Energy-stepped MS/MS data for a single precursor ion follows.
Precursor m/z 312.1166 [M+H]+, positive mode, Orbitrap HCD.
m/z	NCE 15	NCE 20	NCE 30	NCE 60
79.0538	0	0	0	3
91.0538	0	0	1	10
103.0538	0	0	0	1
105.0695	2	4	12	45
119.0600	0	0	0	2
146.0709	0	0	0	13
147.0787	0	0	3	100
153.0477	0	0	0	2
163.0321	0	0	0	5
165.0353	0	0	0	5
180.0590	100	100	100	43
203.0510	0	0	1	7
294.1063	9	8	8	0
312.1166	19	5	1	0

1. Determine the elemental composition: C17H17N3OS
2. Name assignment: N-[2-METHYL-5-(1H-PYRAZOL-5-YL)THIOPHEN-3-YL]-3-PHENYLPROPANAMIDE
3. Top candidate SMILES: C(=O)(CCc1ccccc1)Nc1cc(-c2ccn[nH]2)sc1C
